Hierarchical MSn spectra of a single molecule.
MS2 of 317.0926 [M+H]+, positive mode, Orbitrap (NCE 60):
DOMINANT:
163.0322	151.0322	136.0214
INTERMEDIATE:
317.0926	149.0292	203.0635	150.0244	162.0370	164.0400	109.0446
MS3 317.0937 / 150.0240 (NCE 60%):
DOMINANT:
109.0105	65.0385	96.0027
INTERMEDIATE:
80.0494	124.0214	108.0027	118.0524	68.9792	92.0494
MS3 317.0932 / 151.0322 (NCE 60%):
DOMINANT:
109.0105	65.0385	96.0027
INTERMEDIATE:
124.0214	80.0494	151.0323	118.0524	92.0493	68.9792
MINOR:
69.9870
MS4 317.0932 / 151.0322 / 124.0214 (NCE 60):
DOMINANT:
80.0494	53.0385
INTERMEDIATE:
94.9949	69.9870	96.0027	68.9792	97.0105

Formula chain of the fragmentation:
C14H16F3N2OS+, minus C7H10F3O gives C7H6N2S+
C14H16F3N2OS+, minus C7H9F3O gives C7H7N2S+, minus CHN gives C6H6NS+
{"formula": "C14H15F3N2OS", "smiles": "OC(C1CCN(c2nc3ccccc3s2)CC1)C(F)(F)F"}
